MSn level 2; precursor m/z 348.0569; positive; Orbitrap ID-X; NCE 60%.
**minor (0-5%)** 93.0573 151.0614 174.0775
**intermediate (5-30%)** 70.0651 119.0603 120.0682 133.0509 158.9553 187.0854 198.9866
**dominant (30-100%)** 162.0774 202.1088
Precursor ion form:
[M+H]+
Which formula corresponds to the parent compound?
C13H14BrN7
Annotation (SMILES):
Cn1ncc2c(N3CC(Cn4cc(Br)cn4)C3)ncnc21
Name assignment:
4-bromo-1-[(1-{1-methyl-1H-pyrazolo[3,4-d]pyrimidin-4-yl}azetidin-3-yl)methyl]-1H-pyrazole
